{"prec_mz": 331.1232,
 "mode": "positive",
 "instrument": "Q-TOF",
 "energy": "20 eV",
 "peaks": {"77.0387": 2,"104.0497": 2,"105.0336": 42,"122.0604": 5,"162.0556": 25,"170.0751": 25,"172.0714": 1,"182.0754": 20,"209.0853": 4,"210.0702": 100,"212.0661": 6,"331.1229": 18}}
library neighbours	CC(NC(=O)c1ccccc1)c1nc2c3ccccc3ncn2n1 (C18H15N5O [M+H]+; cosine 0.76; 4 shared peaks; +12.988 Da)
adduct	[M+H]+
candidate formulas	C11H13F3N8O (-1.6 ppm), C10H17F3N4O5 (+2.5 ppm), C16H18N4O2S (+2.7 ppm); 69 CHNOPSFCl formulas within 10 ppm
formula	C16H18N4O2S
fragments	210.0702 C9H12N3OS+, 162.0556 C9H8NO2+, 105.0336 C7H5O+
smiles	O=C(CSc1nnc(C2CCCC2)[nH]1)NC(=O)c1ccccc1
